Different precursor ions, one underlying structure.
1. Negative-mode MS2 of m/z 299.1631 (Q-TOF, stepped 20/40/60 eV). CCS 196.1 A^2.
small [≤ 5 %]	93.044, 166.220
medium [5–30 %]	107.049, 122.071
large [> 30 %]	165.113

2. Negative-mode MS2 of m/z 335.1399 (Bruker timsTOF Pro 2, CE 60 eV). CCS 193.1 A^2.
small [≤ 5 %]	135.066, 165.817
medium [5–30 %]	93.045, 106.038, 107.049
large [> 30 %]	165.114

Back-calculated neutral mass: 300.1704 from 299.1631 as [M-H]-; 300.1705 from 335.1399 as [M+Cl]-.
{"formula": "C15H20N6O", "fragments": "from the [M+Cl]- precursor, 165.114 C8H13N4-; 135.066 C6H7N4-; 93.045 C5H5N2-", "smiles": "Cc1cncc(NC(=O)N2CCN(C)C(c3ncc[nH]3)C2)c1"}
